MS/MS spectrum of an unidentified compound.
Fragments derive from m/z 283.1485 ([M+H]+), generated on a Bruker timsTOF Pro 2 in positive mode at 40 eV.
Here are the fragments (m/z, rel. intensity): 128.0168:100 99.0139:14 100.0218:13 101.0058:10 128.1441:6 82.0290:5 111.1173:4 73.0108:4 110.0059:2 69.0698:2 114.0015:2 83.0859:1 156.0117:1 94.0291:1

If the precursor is [M+H]+, then M = 283.1485 - 1.0073 = 282.1412 Da.
Neutral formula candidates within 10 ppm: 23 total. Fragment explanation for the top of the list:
C11H23FN2O3S -0.4 ppm, 33%
C14H22N2O2S +3.6 ppm, 100%
C9H23ClN6S +6.7 ppm, 89%
C7H19FN8OS +9.1 ppm, 91%
Discriminating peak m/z 128.1441: C14H22N2O2S explains as C8H18N+; C7H19FN8OS has no candidate.
Looks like C14H22N2O2S is the answer: fragments fit, +3.6 ppm, RDBE 5.
Fragment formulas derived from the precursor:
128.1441 C8H18N+, loss of C6H5NO2S
128.0168 C5H6NOS+, loss of C9H17NO
111.1173 C8H15+, loss of C6H8N2O2S
101.0058 C4H5OS+, loss of C10H18N2O
100.0218 C4H6NS+, loss of C10H17NO2
99.0139 C4H5NS+, loss of C10H18NO2
82.0290 C4H4NO+, loss of C10H19NOS
Annotated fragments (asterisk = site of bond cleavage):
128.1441 *NCCC1CCCCC1
128.0168 *CSCc1ccon1
111.1173 *CCC1CCCCC1
82.0290 *Cc1ccon1
The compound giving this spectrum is N-(2-cyclohexylethyl)-2-{[(1,2-oxazol-3-yl)methyl]sulfanyl}acetamide, C14H22N2O2S, SMILES O=C(CSCc1ccon1)NCCC1CCCCC1.
